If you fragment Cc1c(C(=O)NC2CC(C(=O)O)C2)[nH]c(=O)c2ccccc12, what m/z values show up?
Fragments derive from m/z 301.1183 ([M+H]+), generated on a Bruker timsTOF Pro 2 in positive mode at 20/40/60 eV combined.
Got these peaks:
m/z  相対強度  帰属
77.039  4.6  C6H5+
102.034  6.6
103.054  22.3
115.054  2.1
116.050  3.1  C8H6N+
130.029  16.6
130.065  20.8  C9H8N+
131.049  13.4
140.049  3.4  C10H6N+
158.060  100.0  C10H8NO+
186.055  80.0  C11H8NO2+
204.065  2.4
301.119  10.0  C16H17N2O4+
CCS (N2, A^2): 174.5
